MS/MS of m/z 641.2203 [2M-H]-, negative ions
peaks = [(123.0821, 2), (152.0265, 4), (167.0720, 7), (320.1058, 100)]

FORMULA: C17H20ClNO3
FRAGMENTS: 320.1058 C17H19ClNO3-, 167.0720 C9H11O3-, 152.0265 C8H7ClN-
GROUPS: carboxylic acid, amide, benzene ring, aryl chloride
SMILES: O=C(O)C1CCC(CC(=O)N2CCc3cc(Cl)ccc32)CC1
INSTRUMENT: Bruker timsTOF Pro 2
COLLISION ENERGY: 40 eV
CCS: 258.0
